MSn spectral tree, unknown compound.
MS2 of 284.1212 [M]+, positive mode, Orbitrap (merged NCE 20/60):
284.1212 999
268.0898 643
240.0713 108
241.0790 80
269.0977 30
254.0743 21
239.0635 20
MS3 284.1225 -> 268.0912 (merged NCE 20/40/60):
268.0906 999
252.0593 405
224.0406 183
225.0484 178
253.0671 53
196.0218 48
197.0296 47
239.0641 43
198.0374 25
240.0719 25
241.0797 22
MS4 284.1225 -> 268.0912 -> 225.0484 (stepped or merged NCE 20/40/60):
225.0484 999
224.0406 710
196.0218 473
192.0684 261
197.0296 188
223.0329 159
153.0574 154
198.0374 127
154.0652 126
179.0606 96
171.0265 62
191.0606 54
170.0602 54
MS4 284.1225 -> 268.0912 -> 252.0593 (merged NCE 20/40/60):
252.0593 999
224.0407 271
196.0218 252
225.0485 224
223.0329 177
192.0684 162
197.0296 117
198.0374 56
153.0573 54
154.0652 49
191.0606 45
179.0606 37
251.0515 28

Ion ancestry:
C16H18N3S+ -(CH4)-> C15H14N3S+ -(C2H5N)-> C13H9N2S+
C16H18N3S+ -(CH4)-> C15H14N3S+ -(CH4)-> C14H10N3S+
What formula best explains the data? C16H18N3S+. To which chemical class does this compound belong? Benzothiazines. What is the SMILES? CN(C)c1ccc2nc3ccc(=[N+](C)C)cc-3sc2c1.
